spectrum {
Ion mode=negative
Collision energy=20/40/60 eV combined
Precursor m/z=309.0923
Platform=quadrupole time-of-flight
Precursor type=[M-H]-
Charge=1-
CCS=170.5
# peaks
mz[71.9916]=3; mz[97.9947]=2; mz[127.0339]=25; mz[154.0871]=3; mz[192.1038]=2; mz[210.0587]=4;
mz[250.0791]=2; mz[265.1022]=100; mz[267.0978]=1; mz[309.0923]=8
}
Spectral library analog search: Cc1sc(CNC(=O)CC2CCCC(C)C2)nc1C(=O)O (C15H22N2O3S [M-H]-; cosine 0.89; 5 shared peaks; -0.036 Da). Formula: C14H18N2O4S. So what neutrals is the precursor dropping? CO2 (carbon dioxide) to 265.1022. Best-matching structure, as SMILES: Cc1sc(CNC(=O)C2OCC3CCCC32)nc1C(=O)O.
